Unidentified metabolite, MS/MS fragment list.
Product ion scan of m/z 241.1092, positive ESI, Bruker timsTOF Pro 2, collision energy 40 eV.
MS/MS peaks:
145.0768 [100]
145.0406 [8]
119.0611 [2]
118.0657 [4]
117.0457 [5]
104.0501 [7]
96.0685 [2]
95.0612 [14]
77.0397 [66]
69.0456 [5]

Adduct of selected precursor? [M+H]+
Determine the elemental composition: C13H12N4O
Best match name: 5-[1-(1H-imidazol-1-yl)ethyl]-3-phenyl-1,2,4-oxadiazole
Deduced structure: CC(c1nc(-c2ccccc2)no1)n1ccnc1
